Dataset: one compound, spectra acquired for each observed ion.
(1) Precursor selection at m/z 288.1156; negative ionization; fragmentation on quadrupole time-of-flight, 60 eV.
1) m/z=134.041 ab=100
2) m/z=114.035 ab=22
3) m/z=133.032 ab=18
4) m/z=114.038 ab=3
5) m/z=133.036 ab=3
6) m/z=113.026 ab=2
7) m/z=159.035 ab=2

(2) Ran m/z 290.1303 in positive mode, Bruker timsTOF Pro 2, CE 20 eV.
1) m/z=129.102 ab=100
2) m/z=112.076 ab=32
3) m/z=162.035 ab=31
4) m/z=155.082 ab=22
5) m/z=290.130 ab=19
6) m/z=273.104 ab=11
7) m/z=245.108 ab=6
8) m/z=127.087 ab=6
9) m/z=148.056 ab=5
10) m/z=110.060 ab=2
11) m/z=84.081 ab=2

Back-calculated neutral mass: 289.1229 from 288.1156 as [M-H]-; 289.1230 from 290.1303 as [M+H]+.
1. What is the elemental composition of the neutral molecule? C15H16FN3O2
2. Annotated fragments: from the [M+H]+ precursor, 273.104 C15H14FN2O2+; 162.035 C9H5FNO+; 155.082 C7H11N2O2+; 129.102 C6H13N2O+; 112.076 C6H10NO+
3. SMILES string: NC(=O)C1CCN(C(=O)c2cc3cc(F)ccc3[nH]2)CC1
